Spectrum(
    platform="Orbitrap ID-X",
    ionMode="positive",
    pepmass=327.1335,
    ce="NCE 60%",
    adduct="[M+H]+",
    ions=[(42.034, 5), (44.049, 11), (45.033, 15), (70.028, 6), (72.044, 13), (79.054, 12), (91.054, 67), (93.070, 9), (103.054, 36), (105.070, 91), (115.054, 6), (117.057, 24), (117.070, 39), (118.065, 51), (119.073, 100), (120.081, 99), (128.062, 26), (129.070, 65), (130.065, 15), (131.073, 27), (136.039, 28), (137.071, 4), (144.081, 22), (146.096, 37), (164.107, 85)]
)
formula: C18H18N2O4
smiles: C1(c2ccccc2)CN(C(=O)Nc2ccc3c(c2)OCO3)CCO1
